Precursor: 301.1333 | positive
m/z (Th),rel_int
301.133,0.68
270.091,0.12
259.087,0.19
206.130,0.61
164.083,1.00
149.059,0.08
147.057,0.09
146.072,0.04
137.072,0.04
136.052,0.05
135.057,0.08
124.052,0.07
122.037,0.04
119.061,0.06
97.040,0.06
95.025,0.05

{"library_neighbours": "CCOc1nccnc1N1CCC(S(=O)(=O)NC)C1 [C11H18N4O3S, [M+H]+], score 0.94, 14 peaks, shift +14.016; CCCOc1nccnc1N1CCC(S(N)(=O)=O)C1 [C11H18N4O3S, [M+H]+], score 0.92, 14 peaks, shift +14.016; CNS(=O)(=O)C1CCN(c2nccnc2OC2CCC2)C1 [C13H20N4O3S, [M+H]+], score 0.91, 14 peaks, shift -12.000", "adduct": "[M+H]+", "formula": "C12H20N4O3S", "smiles": "CCCOc1nccnc1N1CCC(S(=O)(=O)NC)C1", "instrument": "Bruker timsTOF Pro 2", "collision_energy": "stepped 20/40/60 eV", "ccs": "166.8"}
